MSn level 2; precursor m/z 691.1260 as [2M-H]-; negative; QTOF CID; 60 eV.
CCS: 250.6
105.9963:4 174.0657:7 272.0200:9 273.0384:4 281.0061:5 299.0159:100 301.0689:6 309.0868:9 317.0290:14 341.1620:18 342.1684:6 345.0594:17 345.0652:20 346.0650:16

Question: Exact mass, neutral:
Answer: 346.0657
Question: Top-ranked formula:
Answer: C13H18N2O5S2
Question: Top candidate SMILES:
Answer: CCOC(=O)C1CCCN1C(=O)c1sc(S(N)(=O)=O)cc1C
Question: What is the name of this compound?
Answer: ethyl 1-(3-methyl-5-sulfamoylthiophene-2-carbonyl)pyrrolidine-2-carboxylate
